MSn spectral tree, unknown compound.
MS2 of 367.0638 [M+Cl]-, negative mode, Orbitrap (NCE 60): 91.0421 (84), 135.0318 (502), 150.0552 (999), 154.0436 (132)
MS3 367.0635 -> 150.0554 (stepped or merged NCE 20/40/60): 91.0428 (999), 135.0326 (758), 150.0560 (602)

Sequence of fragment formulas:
C15H16ClN4O3S- -(C7H8ClN3OS)-> C8H8NO2-
Formula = C15H16N4O3S
Smiles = COC(=O)c1ccc(NC(=O)Nc2c3c(nn2C)CSC3)cc1
